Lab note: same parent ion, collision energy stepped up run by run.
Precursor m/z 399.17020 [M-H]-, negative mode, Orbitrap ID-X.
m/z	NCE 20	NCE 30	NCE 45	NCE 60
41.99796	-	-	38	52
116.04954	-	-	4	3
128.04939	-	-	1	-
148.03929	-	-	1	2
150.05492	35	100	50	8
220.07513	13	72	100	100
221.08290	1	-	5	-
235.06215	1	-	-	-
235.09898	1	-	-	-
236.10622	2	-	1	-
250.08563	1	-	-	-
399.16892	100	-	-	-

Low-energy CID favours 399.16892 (C25H23N2O3-), whereas high-energy CID favours 220.07513 (C15H10NO-).
FRAGMENTS	220.07513 C15H10NO-, 41.99796 CNO-
FORMULA	C25H24N2O3
CLASS	Organoheterocyclic compounds / Indoles and derivatives
SMILES	COc1ccc(C(CNC(=O)c2cccc(OC)c2)c2c[nH]c3ccccc23)cc1
